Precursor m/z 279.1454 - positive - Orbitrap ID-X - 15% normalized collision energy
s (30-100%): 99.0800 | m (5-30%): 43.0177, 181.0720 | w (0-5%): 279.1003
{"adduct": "[M+H]+", "formula": "C13H18N4O3", "fragments": "181.0720 C7H9N4O2+, 99.0800 C6H11O+, 43.0177 C2H3O+", "class": "Organoheterocyclic compounds > Imidazopyrimidines", "smiles": "CC(=O)CCCCOc1nc(=O)n(C)c2ncn(C)c12"}
